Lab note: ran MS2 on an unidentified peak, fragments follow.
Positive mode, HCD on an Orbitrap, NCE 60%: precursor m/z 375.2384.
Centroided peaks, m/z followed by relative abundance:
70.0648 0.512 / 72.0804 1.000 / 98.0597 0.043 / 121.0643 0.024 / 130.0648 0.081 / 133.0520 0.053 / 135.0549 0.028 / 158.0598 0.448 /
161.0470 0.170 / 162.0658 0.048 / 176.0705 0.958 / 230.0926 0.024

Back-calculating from [M+H]+, 375.2384 - 1.0073 yields a neutral mass of 374.2311 Da.
Within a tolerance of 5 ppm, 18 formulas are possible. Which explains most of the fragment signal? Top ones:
C15H31ClN8O +0.5 ppm, 81%
C14H31N8O2P +1.0 ppm, 83%
C20H30N4O3 -1.8 ppm, 99%
C11H32FN8O3P -2.1 ppm, 88%
C13H30N10OS -3.6 ppm, 78%
The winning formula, C20H30N4O3, shows a -1.8 ppm deviation and RDBE 8.
Top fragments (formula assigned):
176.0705 C10H10NO2+, loss of C10H21N3O
158.0598 C10H8NO+, loss of C10H23N3O2
130.0648 C9H8N+, loss of C11H23N3O3
98.0597 C5H8NO+, loss of C15H23N3O2
72.0804 C4H10N+, loss of C16H21N3O3
70.0648 C4H8N+, loss of C16H23N3O3; pyrrolinium (proline/pyrrolidine immonium)
Q: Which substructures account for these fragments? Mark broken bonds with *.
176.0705 *C(=O)NCC(*)c1cccc(OC)c1
72.0804 *N1CCCC1
70.0648 *N1CCCC1
Confirmed: c1(OC)cccc(C(CNC(=O)N2CCCC2C(=O)NC)N2CCCC2)c1 (C20H30N4O3).
Alternative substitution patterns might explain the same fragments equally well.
